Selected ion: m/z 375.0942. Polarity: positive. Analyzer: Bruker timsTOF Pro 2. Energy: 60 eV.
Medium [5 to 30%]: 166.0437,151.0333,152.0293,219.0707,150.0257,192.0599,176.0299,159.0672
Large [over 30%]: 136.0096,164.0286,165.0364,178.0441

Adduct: [M+H]+
Candidate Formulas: C17H18N4O2S2 (-0.5 ppm), C12H19ClN8S2 (+1.8 ppm), C10H15F4N6O3P (-2.7 ppm), C16H17ClF2N2O4 (+6.5 ppm), C17H18F3O4P (-6.8 ppm); 157 CHNOPSFCl formulas within 10 ppm
Formula: C17H18N4O2S2
Precursor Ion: C17H19N4O2S2+
Groups: sulfonamide, benzene ring, piperazine, thiophene, pyrimidine
Smiles: Cc1cccc(S(=O)(=O)N2CCN(c3ncnc4ccsc34)CC2)c1
